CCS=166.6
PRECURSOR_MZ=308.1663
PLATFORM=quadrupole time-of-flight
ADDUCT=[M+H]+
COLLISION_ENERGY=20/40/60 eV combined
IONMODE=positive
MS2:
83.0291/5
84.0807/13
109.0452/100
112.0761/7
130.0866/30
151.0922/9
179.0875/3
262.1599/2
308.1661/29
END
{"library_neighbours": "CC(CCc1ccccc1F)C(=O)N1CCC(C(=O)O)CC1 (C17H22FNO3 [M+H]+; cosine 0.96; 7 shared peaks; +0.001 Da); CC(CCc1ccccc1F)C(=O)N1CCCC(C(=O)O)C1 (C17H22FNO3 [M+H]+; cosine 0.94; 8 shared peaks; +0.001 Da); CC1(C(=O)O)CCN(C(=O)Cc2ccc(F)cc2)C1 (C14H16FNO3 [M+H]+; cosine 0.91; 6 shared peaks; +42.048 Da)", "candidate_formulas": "C17H22FNO3 (+2.1 ppm), C12H26ClN5S (-2.3 ppm), C14H26FNO3S (-8.9 ppm); 21 CHNOPSFCl formulas within 10 ppm", "formula": "C17H22FNO3", "precursor_ion": "C17H23FNO3+", "diagnostic_ions": "109.0452 = fluorobenzyl", "rdbe": "7", "smiles": "CC(CCc1ccccc1F)C(=O)N1CCC(C)(C(=O)O)C1"}
